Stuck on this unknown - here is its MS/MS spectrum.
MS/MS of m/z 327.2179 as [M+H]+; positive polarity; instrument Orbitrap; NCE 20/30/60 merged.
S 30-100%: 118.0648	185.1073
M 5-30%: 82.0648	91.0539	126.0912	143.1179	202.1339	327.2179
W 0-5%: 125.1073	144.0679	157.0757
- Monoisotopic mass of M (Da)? 326.2107
- PRECURSOR_FORMULA: C19H27N4O+
- Base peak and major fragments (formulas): 185.1073 C12H13N2+, 143.1179 C7H15N2O+, 82.0648 C5H8N+
- Give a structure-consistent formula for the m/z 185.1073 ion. C12H13N2+
- Fragment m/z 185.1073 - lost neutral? C7H14N2O
- State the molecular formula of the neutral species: C19H26N4O
- What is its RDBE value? 9
- Functional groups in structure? amide, secondary amine, benzene ring, pyrrolidine, imidazole
- What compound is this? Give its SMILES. CCC(NC(=O)CCC1CCNC1)c1ncc(-c2ccccc2)[nH]1
